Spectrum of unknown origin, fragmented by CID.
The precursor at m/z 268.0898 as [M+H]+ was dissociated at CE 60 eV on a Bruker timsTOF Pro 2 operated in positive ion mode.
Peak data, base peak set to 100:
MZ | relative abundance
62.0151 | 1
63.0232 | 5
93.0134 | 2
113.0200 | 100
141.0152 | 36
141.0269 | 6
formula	C12H11F2N3O2
groups	amide; benzene ring; aryl fluoride
name	2,4-difluoro-N-[1-(3-methyl-1,2,4-oxadiazol-5-yl)ethyl]benzamide
smiles	Cc1noc(C(C)NC(=O)c2ccc(F)cc2F)n1
